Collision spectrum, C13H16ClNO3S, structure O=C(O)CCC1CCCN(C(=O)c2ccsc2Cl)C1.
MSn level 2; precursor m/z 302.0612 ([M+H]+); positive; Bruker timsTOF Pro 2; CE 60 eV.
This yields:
MAJOR, above 30% of base peak:
144.9515, 116.9566
MODERATE, 5-30%:
72.9848, 81.9880
CCS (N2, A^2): 161.3
